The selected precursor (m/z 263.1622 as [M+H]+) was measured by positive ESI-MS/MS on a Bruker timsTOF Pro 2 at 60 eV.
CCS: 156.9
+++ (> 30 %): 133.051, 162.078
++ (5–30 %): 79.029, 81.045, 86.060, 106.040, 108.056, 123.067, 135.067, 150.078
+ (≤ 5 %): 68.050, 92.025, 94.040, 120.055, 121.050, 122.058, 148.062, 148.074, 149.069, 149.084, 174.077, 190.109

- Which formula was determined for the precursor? C12H19N6O+
- Which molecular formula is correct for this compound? C12H18N6O
- Putative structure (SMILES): CCN(CCC(=O)NC)c1ncnc2c1ncn2C
- Annotated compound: 3-[ethyl(9-methyl-9H-purin-6-yl)amino]-N-methylpropanamide
